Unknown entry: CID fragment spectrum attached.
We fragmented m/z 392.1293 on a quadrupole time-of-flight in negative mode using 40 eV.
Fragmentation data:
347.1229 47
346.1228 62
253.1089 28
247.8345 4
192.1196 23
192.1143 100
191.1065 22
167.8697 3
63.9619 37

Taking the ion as [M+HCOO]-, the neutral mass is 392.1293 - 44.9982 = 347.1311 Da.
72 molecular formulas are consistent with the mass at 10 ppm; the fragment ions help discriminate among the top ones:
C10H21N9OS2 +0.1 ppm, 98%
C17H21N3O3S +2.1 ppm, 98%
C15H23F2N3S2 +2.7 ppm, 98%
Explained-intensity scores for C17H21N3O3S and C10H21N9OS2 are indistinguishable; the molecular formula is C17H21N3O3S (+2.1 ppm, RDBE 9).
Identify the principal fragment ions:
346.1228 C17H20N3O3S-, loss of formic acid from the adduct (CH2O2)
192.1143 C10H14N3O-, loss of C8H8O4S
63.9619 O2S-, loss of C18H22N3O3
Verdict: N-(1-phenylmethanesulfonylpiperidin-4-yl)-1H-pyrrole-3-carboxamide, formula C17H21N3O3S, SMILES c1ccc(CS(=O)(=O)N2CCC(NC(=O)c3cc[nH]c3)CC2)cc1.
